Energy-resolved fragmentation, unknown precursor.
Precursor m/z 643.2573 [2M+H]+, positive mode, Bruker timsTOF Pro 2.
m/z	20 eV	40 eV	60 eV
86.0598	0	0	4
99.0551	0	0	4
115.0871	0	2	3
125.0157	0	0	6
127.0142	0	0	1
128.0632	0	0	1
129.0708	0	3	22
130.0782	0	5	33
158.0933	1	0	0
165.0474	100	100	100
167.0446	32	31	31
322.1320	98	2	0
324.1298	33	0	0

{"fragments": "322.1320 C16H21ClN3O2+, 165.0474 C10H10Cl+, 130.0782 C10H10+, 129.0708 C10H9+", "formula": "C16H20ClN3O2", "smiles": "O=C1CCN(C(=O)NC(c2ccc(Cl)cc2)C2CC2)CCN1"}
